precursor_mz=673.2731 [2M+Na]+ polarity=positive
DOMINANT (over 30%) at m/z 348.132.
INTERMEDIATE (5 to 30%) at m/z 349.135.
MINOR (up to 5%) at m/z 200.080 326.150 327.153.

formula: C18H19N3O3
smiles: COc1cccc(CC(=O)Nc2ncccc2OCCCC#N)c1
instrument: Bruker timsTOF Pro 2
collision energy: 40 eV
ccs: 257.2
